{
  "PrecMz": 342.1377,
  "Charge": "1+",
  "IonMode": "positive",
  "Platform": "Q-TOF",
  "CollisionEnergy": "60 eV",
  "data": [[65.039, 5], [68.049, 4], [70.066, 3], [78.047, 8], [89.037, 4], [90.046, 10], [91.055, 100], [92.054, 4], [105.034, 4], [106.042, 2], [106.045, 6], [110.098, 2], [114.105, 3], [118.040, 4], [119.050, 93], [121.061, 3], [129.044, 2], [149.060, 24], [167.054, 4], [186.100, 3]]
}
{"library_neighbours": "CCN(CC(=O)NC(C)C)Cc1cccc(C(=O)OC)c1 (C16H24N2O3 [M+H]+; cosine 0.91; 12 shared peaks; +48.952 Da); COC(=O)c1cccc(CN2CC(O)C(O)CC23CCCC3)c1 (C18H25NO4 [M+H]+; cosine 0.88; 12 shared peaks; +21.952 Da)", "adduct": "[M+H]+", "candidate_formulas": "C16H23NO5S (+2.1 ppm), C14H22F3NO3S (+9.3 ppm), C20H23NS2 (+9.5 ppm); 53 CHNOPSFCl formulas within 10 ppm", "formula": "C16H23NO5S", "fragments": "149.060 C9H9O2+, 119.050 C8H7O+, 91.055 C7H7+, 90.046 C7H6+, 89.037 C7H5+, 78.047 C6H6+, 68.049 C4H6N+, 65.039 C5H5+", "smiles": "CCN(CC1CCCO1)S(=O)(=O)Cc1cccc(C(=O)OC)c1", "name": "methyl 3-({ethyl[(oxolan-2-yl)methyl]sulfamoyl}methyl)benzoate"}
